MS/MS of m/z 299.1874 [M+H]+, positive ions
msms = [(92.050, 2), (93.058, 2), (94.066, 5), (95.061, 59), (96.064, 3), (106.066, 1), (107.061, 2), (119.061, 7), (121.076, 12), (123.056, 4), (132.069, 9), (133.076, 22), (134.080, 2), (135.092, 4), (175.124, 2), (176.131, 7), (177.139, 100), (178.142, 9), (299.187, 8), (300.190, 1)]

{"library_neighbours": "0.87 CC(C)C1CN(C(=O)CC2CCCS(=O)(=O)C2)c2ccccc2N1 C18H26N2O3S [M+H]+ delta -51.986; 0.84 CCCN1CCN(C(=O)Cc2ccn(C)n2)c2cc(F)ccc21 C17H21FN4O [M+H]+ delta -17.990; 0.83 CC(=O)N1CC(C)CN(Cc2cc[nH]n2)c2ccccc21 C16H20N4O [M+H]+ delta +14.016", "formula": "C17H22N4O", "groups": "amide, aniline nitrogen, benzene ring, pyrazole", "smiles": "CC(C)C1CN(C(=O)Cc2cnn(C)c2)c2ccccc2N1", "instrument": "Bruker timsTOF Pro 2", "collision_energy": "stepped 20/40/60 eV", "ccs": "180.7"}
